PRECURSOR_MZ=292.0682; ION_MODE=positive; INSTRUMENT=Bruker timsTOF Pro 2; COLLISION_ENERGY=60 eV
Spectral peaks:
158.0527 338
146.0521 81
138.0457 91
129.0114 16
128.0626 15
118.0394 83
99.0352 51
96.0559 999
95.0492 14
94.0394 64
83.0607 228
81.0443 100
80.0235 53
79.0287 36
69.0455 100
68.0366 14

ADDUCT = [M+H]+
NEUTRAL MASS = 291.0602
FORMULA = C9H11F2N5O2S
RDBE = 6
SMILES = Cn1cc(S(=O)(=O)Nc2ccn(CC(F)F)n2)cn1
